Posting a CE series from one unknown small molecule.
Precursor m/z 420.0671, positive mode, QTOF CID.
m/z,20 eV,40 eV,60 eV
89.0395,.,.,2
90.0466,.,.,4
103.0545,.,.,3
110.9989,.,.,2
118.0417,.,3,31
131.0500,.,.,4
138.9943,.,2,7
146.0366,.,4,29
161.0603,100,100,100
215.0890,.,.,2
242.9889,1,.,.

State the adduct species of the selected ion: [M+H]+. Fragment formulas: 161.0603 C10H9O2+. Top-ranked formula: C20H18ClNO5S. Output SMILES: COc1cccc2cc(CNC(=O)C3(S(=O)(=O)c4ccc(Cl)cc4)CC3)oc12.
